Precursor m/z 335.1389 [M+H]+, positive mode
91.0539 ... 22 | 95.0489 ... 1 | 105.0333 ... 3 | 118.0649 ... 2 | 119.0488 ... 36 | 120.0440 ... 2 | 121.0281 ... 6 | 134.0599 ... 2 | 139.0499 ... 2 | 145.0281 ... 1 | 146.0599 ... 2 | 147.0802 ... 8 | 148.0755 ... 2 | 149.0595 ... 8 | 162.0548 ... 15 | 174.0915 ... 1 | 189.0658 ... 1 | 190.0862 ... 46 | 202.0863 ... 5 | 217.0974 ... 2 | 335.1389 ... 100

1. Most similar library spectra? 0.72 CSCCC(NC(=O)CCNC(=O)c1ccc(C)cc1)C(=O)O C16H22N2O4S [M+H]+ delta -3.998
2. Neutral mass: 334.1317
3. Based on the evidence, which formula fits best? C20H18N2O3
4. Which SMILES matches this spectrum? O=C(Cn1cnc(-c2ccc(OCC)cc2)cc1=O)c1ccccc1
5. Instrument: Orbitrap ID-X
6. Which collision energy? stepped or merged NCE 20/45/60
